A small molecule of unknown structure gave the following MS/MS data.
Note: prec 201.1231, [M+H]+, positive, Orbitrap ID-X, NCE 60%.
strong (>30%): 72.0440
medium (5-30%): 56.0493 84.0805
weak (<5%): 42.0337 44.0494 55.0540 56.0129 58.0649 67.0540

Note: [M+H]+ assumed; M = 201.1231 - 1.0073 = 200.1158 Da.
Tolerance 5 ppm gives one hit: C9H16N2O3, mass error -1.3 ppm, RDBE 3.
Product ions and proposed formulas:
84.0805 C5H10N+, loss of C4H7NO3; tetrahydropyridinium (piperidine type)
72.0440 C3H6NO+, loss of C6H11NO2
67.0540 C5H7+, loss of C4H10N2O3
56.0493 C3H6N+, loss of C6H11NO3
The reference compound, C1CCN(C(=O)N(C)C)CC1C(=O)O, has the formula C9H16N2O3.
